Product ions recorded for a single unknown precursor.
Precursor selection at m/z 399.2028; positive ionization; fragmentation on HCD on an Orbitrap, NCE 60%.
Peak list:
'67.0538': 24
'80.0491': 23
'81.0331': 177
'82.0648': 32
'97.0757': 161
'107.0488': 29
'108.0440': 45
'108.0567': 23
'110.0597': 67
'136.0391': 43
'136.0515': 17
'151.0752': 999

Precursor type [M+H]+; M(neutral) = 399.2028 - 1.0073 = 398.1955 Da.
The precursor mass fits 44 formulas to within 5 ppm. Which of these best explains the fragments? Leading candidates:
C21H26N4O4 +0.3 ppm, 100%
C14H26N10O2S -1.4 ppm, 100%
C16H27ClN8O2 +2.4 ppm, 100%
C18H27FN4O5 -2.6 ppm, 100%
C15H27N8O3P +2.9 ppm, 100%
Tie-break: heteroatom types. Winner C21H26N4O4 (+0.3 ppm, RDBE 11); runner-up C14H26N10O2S needs more element kinds.
Main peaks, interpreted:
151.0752 C9H11O2+, loss of C12H16N4O2
110.0597 C6H8NO+, loss of C15H19N3O3
108.0440 C6H6NO+, loss of C15H21N3O3
97.0757 C5H9N2+, loss of C16H18N2O4
81.0331 C5H5O+, loss of C16H22N4O3
These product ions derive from COc1ccc(CNC(=O)NCC(c2ccco2)n2nc(C)cc2C)cc1OC, molecular formula C21H26N4O4.
